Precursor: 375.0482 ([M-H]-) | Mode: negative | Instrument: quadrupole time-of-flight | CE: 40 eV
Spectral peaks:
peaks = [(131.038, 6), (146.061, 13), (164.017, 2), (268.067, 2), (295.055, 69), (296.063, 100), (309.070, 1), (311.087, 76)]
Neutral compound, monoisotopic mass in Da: 376.0551. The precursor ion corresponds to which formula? C17H15N2O4S2-. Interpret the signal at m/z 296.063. C16H12N2O2S-. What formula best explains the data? C17H16N2O4S2. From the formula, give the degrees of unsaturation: 11. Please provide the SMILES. COc1cccc(Cc2nc3sc4c(c3c(=O)[nH]2)CCS(=O)(=O)C4)c1.
